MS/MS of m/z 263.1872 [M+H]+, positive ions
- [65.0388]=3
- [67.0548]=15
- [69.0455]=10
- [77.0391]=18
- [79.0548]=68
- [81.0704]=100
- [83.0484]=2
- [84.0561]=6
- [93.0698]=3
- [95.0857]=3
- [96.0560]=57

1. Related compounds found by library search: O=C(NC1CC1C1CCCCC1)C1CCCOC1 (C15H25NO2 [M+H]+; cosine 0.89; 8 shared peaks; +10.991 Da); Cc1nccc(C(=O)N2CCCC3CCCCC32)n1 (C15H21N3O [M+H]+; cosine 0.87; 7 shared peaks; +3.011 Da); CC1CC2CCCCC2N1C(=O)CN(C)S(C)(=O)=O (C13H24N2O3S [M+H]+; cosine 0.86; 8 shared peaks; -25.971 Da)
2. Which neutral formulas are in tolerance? C14H22N4O (+2.1 ppm), C11H23FN4O2 (-2.2 ppm), C14H30S2 (+3.9 ppm), C13H27ClN2O (-4.8 ppm); 7 CHNOPSFCl formulas within 10 ppm
3. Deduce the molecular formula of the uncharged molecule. C14H22N4O
4. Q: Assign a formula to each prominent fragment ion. 96.0560 C4H6N3+; 81.0704 C6H9+; 79.0548 C6H7+; 69.0455 C3H5N2+; 67.0548 C5H7+
5. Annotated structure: CC(NC(=O)Cn1nccc1N)C1CC2CCC1C2
6. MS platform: Bruker timsTOF Pro 2
7. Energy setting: 60 eV
8. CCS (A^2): 170.0
